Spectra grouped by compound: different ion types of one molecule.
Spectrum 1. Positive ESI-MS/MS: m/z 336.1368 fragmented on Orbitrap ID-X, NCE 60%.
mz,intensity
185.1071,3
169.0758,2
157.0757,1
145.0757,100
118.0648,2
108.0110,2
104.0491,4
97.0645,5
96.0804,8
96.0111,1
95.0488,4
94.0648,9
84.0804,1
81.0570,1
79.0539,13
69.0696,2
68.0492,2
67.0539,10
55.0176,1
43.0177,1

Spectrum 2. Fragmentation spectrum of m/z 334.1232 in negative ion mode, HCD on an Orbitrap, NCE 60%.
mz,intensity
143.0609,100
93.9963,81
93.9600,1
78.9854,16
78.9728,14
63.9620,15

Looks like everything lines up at 335.1295 from 336.1368 as [M+H]+, 335.1305 from 334.1232 as [M-H]- neutral.
{"formula": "C16H21N3O3S", "fragments": "from the [M+H]+ precursor, 145.0757 C9H9N2+; 96.0804 C6H10N+; 94.0648 C6H8N+; 79.0539 C6H7+; 67.0539 C5H7+", "smiles": "CS(=O)(=O)NC1CC(Cn2ccnc2-c2ccccc2)CC1O"}
